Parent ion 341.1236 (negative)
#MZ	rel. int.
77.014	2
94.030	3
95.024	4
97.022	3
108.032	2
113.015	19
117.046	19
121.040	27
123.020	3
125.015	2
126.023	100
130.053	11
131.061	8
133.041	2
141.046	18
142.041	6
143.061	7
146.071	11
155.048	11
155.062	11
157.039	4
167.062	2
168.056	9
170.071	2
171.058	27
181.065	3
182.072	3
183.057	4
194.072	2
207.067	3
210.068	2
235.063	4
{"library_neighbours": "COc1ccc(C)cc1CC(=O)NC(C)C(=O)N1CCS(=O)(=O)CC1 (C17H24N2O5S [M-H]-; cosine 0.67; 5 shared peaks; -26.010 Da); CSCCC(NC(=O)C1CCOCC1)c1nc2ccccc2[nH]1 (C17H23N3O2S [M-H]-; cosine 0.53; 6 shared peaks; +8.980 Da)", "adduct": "[M-H]-", "candidate_formulas": "C15H17F3N4O2 (+1.5 ppm), C13H22N6OS2 (+3.6 ppm), C11H24FN4O3PS (+5.3 ppm), C14H25Cl2FN2O2 (+9.3 ppm); 68 CHNOPSFCl formulas within 10 ppm", "formula": "C15H17F3N4O2", "smiles": "O=C(NCc1nc2ccccc2[nH]1)C1COCCN1CC(F)(F)F", "instrument": "Bruker timsTOF Pro 2", "collision_energy": "60 eV", "ccs": "177.9"}
